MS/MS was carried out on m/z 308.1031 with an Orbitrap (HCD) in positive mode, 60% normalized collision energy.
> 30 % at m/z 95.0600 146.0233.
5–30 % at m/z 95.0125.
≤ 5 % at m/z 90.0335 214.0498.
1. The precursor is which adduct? [M+H]+
2. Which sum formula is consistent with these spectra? C17H13N3O3
3. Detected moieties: amide; benzene ring; pyridine; furan
4. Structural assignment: O=C(Nc1ccccc1C(=O)Nc1ccncc1)c1ccco1
5. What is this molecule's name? N-{2-[(4-pyridinylamino)carbonyl]phenyl}-2-furamide
